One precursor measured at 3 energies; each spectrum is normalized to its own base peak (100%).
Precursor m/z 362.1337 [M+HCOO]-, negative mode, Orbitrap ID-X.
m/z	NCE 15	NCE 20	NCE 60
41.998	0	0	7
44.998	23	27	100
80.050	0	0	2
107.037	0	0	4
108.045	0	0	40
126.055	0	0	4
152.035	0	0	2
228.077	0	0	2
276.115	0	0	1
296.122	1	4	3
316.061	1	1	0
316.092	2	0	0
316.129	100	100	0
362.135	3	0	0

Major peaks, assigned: 316.129 C14H17F3N3O2-, 108.045 C6H6NO-. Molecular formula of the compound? C14H18F3N3O2. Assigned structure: FC(F)(F)CN1CCC(NC(=O)c2ccc(=O)n(C)c2)CC1.
